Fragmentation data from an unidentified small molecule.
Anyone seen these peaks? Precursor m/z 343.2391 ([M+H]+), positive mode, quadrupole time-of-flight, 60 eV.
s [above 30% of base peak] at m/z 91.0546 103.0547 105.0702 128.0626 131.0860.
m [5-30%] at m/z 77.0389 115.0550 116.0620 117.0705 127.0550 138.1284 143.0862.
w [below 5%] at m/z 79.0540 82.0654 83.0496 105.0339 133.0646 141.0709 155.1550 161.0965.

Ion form [M+H]+; neutral M computed as 343.2391 - 1.0073 = 342.2318.
Exam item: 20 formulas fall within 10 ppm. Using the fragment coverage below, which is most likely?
C21H30N2O2 +3.2 ppm, 96%
C16H28F2N6 -7.4 ppm, 89%
C14H27FN8O +7.7 ppm, 91%
C26H30 -8.6 ppm, 91%
Result: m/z 138.1284 explained (C9H16N+, C21H30N2O2); not explained (C26H30).
Since C21H30N2O2 explains more fragment intensity than any rival, it was chosen (+3.2 ppm, RDBE 8).
Observed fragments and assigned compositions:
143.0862 C11H11+, loss of C10H20N2O2
131.0860 C10H11+, loss of C11H20N2O2
128.0626 C10H8+, loss of C11H23N2O2
117.0705 C9H9+, loss of C12H22N2O2
116.0620 C9H8+, loss of C12H23N2O2
115.0550 C9H7+, loss of C12H24N2O2
105.0702 C8H9+, loss of C13H22N2O2
103.0547 C8H7+, loss of C13H24N2O2
91.0546 C7H7+, loss of C14H24N2O2
The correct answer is 1-(4-phenyloxane-4-carbonyl)-4-(pyrrolidin-3-yl)piperidine, C21H30N2O2, SMILES O=C(N1CCC(C2CCNC2)CC1)C1(c2ccccc2)CCOCC1.
